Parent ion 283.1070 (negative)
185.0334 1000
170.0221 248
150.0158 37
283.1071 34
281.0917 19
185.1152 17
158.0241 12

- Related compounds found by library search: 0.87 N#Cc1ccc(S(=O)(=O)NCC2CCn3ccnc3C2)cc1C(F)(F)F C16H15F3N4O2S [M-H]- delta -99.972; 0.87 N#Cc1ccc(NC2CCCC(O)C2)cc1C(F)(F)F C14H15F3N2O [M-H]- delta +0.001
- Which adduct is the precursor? [M-H]-
- Possible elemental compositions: C9H21FN4OS2 (+0.7 ppm), C14H15F3N2O (+2.2 ppm), C8H20N4O5S (-4.1 ppm); 32 CHNOPSFCl formulas within 10 ppm
- Determine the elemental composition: C14H15F3N2O
- What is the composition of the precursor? C14H14F3N2O-
- Translate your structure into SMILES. N#Cc1ccc(NC2CCCCC2O)cc1C(F)(F)F
- MS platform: Bruker timsTOF Pro 2
- Energy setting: 40 eV
- CCS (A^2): 161.3
